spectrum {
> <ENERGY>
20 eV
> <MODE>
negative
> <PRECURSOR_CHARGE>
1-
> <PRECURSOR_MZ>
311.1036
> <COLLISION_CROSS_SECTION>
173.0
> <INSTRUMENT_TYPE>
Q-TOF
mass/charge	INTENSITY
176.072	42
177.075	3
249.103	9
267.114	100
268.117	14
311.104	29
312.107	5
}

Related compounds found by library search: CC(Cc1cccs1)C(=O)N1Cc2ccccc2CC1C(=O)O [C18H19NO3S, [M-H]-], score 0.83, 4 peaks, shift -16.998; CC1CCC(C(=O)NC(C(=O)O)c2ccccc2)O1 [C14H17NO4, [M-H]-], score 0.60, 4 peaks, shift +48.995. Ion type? [M-H]-. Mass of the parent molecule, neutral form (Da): 312.1110. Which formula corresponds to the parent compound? C17H16N2O4. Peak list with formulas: 267.114 C16H15N2O2-; 249.103 C16H13N2O-; 176.072 C10H10NO2-. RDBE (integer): 11. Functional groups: carboxylic acid, amide, benzene ring, pyridine. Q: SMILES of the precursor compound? Cc1ccc(C(=O)N2Cc3ccccc3CC2C(=O)O)c(=O)[nH]1.
